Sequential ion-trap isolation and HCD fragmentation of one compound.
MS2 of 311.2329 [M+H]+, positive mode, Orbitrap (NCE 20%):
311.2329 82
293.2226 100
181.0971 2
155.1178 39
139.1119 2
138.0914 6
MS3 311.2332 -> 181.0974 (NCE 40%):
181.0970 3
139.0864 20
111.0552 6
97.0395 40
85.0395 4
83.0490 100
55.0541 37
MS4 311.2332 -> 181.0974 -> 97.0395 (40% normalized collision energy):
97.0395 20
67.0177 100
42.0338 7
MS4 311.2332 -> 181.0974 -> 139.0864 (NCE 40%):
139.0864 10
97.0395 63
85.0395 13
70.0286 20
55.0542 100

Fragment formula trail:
C17H31N2O3+ -(C8H18O)-> C9H13N2O2+ -(C5H8O)-> C4H5N2O+
C17H31N2O3+ -(C8H18O)-> C9H13N2O2+ -(C2H2O)-> C7H11N2O+
FORMULA: C17H30N2O3
SMILES: CCCCCC(O)CCC(=O)NNC1=CC(=O)CC(C)(C)C1
